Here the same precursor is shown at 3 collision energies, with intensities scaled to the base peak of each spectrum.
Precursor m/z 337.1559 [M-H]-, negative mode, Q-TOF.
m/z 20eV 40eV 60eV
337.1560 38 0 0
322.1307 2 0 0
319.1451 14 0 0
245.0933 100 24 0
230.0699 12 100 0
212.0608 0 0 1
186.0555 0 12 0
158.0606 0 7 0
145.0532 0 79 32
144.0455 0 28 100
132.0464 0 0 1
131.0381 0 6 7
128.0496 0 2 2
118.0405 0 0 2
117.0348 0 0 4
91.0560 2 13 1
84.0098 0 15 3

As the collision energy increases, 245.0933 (C13H13N2O3-) gives way to 144.0455 (C9H6NO-) as the dominant ion.
fragments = 319.1451 C20H19N2O2-, 245.0933 C13H13N2O3-, 230.0699 C12H10N2O3-, 186.0555 C11H8NO2-, 145.0532 C9H7NO-, 144.0455 C9H6NO-, 91.0560 C7H7-, 84.0098 C3H2NO2-
formula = C20H22N2O3
smiles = COc1ccc2[nH]cc(CC(=O)NCC(O)Cc3ccccc3)c2c1
